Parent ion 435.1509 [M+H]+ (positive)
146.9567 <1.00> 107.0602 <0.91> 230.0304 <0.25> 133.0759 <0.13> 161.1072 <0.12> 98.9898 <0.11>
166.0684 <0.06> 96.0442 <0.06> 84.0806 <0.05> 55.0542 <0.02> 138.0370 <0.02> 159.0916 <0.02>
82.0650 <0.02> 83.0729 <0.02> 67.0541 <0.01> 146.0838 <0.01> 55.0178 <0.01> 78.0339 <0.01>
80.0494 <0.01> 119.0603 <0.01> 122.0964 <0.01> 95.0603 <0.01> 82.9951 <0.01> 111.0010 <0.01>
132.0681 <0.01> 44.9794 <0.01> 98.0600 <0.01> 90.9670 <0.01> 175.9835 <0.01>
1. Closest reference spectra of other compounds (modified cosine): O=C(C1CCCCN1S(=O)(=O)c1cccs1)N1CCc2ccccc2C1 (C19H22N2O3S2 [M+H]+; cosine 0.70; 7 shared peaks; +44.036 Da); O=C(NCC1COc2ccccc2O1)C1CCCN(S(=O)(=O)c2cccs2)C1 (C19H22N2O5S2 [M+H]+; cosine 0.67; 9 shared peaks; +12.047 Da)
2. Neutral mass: 434.1446
3. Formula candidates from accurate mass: C20H26N4O3S2 (-2.3 ppm), C13H28Cl2N6O6 (-2.6 ppm), C15H21ClF6N6 (+3.6 ppm); 112 CHNOPSFCl formulas within 5 ppm
4. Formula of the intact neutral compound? C20H26N4O3S2
5. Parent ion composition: C20H27N4O3S2+
6. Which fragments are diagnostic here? 84.0806 = tetrahydropyridinium (piperidine type)
7. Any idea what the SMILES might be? O=C(NC1CCN(c2ccccn2)CC1)C1CCCCN1S(=O)(=O)c1cccs1
8. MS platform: Orbitrap ID-X
9. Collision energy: 60% (normalized)
